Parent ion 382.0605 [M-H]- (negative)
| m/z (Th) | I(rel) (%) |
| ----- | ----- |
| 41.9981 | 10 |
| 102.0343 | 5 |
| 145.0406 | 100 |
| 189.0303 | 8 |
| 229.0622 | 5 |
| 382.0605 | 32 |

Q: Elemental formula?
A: C19H14ClN3O4
Q: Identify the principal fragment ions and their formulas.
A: 229.0622 C12H9N2O3-; 189.0303 C9H5N2O3-; 145.0406 C8H5N2O-; 102.0343 C7H4N-; 41.9981 CNO-
Q: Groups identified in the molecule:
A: ester, lactam, benzene ring, aryl chloride
Q: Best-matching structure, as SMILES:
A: O=C(OC1CCN(c2ccccc2Cl)C1=O)c1n[nH]c(=O)c2ccccc12
Q: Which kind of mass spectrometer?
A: Orbitrap ID-X
Q: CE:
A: merged NCE 20/30/60
